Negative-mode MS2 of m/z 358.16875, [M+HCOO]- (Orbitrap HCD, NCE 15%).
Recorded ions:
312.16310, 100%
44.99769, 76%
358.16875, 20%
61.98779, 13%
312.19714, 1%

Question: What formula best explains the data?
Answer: C16H27NO3S
Question: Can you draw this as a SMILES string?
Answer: S1(=O)(=O)CCC(NC(=O)C2CCC3CCCCC3C2)CC1
